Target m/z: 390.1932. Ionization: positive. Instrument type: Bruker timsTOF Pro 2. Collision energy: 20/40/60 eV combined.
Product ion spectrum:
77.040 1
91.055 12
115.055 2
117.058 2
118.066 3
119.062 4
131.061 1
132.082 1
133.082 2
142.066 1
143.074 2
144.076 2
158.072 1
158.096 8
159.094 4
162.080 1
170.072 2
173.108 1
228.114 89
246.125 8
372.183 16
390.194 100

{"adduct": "[M+H]+", "formula": "C22H23N5O2", "groups": "amide; lactam; benzene ring", "smiles": "Cc1nc(C(=O)Nc2ccc3c(c2)CCC(=O)N3)nn1-c1ccccc1C(C)C", "name": "5-methyl-N-(2-oxo-1,2,3,4-tetrahydroquinolin-6-yl)-1-[2-(propan-2-yl)phenyl]-1H-1,2,4-triazole-3-carboxamide"}
